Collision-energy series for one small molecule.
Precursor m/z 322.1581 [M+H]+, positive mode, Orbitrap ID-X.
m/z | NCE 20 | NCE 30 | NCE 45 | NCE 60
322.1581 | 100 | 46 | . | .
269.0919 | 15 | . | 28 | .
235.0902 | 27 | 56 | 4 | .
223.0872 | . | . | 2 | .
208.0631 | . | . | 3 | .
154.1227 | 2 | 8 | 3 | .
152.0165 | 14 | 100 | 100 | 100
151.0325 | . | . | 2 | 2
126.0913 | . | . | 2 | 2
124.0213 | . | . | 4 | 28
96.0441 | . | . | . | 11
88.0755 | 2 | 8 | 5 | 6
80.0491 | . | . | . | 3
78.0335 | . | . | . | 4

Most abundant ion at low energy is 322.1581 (C16H24N3O2S+); at high energy it is 152.0165 (C7H6NOS+).
fragments: 235.0902 C12H15N2OS+, 152.0165 C7H6NOS+, 124.0213 C6H6NS+, 96.0441 C5H6NO+
formula: C16H23N3O2S
smiles: S(C)c1ncccc1C(=O)NCC1(N2CCOCC2)CCC1
